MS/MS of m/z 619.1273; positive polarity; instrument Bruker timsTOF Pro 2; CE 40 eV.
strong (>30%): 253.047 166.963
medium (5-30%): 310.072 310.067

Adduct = [2M+H]+
Formula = C13H15N3O2S2
Precursor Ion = C26H31N6O4S4+
Rdbe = 8
Smiles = CNC(=O)N1CCN(C(=O)c2cc3sccc3s2)CC1
